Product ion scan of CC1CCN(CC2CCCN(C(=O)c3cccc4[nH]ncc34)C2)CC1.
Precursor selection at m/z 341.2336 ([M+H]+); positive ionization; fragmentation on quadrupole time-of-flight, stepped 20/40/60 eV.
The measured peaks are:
m/z: 145.0406 341.2341 117.0455 112.1129 90.0345 242.1288 131.0609
I: 100 92 33 11 7 6 2
label: [C8H5N2O+] [C20H29N4O+] [C7H5N2+] [C7H14N+] [C6H4N+] [C14H16N3O+] -
Ion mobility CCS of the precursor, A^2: 183.7
